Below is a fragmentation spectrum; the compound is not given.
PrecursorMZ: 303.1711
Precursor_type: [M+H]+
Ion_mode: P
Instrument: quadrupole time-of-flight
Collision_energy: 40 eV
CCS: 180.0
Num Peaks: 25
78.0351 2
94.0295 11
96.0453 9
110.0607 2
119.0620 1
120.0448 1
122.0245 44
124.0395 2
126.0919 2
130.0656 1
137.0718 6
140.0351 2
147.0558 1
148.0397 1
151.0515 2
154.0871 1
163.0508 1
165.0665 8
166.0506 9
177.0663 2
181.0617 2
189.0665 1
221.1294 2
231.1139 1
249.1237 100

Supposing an [M+H]+ ion, M works out to 303.1711 - 1.0073 = 302.1638 Da.
21 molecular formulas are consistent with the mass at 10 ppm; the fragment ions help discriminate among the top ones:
C17H22N2O3 +2.6 ppm, 99%
C12H23ClN6O +5.4 ppm, 95%
C11H23N6O2P +6.0 ppm, 95%
C10H19FN8O2 +7.7 ppm, 90%
The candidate C17H22N2O3 wins on explained fragment intensity; error +2.6 ppm, RDBE 8.
Taking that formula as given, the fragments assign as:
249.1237 C13H17N2O3+, loss of C4H6
165.0665 C8H9N2O2+, loss of C9H14O
137.0718 C7H9N2O+, loss of C10H14O2
122.0245 C6H4NO2+, loss of C11H19NO
96.0453 C5H6NO+, loss of C12H17NO2
94.0295 C5H4NO+, loss of C12H19NO2
Formula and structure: C17H22N2O3; O=C(c1ccnc(OC2CCC2)c1)N1CCOC(C2CC2)C1
